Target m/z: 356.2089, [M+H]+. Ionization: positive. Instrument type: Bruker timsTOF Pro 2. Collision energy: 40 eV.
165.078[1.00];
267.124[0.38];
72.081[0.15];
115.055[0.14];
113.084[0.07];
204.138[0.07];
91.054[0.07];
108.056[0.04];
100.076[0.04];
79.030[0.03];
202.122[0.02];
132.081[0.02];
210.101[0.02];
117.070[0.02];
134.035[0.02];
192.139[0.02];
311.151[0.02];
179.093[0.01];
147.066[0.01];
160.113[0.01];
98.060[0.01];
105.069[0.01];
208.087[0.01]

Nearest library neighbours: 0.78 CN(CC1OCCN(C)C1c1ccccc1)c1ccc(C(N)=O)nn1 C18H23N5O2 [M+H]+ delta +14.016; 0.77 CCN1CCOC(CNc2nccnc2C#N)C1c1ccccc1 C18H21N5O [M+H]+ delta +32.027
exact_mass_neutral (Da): 355.2008
Formulas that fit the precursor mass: C19H25N5O2 (+2.2 ppm), C18H29NO6 (+6.0 ppm), C16H35ClNO3P (-7.6 ppm), C13H30ClN5O4 (+8.4 ppm); 33 CHNOPSFCl formulas within 10 ppm
What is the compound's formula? C19H25N5O2
Annotation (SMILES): CCN1CCOC(CNc2ccc(C(=O)NC)nn2)C1c1ccccc1
